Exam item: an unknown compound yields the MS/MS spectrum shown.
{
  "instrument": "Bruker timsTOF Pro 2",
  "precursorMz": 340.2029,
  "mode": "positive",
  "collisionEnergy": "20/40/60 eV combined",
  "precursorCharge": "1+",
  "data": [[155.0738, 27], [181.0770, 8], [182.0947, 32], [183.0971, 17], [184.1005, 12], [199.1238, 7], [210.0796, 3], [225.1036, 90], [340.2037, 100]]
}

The [M+H]+ assignment implies a neutral mass of 340.2029 - 1.0073 = 339.1956 Da.
29 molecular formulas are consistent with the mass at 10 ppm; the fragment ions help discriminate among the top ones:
C20H25N3O2 +2.8 ppm, 75%
C12H29N5O4S +4.7 ppm, 60%
C13H22FN9O +7.3 ppm, 71%
Fragment-based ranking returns C20H25N3O2; error = +2.8 ppm, RDBE = 10.
Assigned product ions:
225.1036 C14H13N2O+, loss of C6H13NO
199.1238 C13H15N2+, loss of C7H11NO2
184.1005 C12H12N2+, loss of C8H14NO2
181.0770 C12H9N2+, loss of C8H17NO2
155.0738 C11H9N+, loss of C9H17N2O2
Structural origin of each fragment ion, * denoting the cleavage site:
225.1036 *C(=O)NC(C)c1ccc(-c2ccncc2)cc1
199.1238 *NC(C)c1ccc(-c2ccncc2)cc1
184.1005 *NC(*)c1ccc(-c2ccncc2)cc1
181.0770 *NC(*)c1ccc(-c2ccncc2)cc1
The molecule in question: 3-(2-hydroxycyclohexyl)-1-{1-[4-(pyridin-4-yl)phenyl]ethyl}urea (C20H25N3O2), SMILES CC(NC(=O)NC1CCCCC1O)c1ccc(-c2ccncc2)cc1.
